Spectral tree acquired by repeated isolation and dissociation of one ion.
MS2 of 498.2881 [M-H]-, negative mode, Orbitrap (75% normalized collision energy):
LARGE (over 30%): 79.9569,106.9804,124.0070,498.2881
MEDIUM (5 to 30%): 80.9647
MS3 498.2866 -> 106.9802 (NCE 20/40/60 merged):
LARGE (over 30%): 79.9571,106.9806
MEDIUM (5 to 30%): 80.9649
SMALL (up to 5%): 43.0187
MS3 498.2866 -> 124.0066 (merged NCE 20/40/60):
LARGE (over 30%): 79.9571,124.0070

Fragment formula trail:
C26H44NO6S- -(C24H41NO3)-> C2H3O3S-
C26H44NO6S- -(C24H38O3)-> C2H6NO3S-
Elemental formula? C26H45NO6S
What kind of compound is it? Bile acids, alcohols and derivatives
Classification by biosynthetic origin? Terpenoids > Steroids
Exam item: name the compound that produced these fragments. Taurodeoxycholic acid
Tentative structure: CC(CCC(=O)NCCS(=O)(=O)O)C1CCC2C3CCC4CC(O)CCC4(C)C3CC(O)C12C
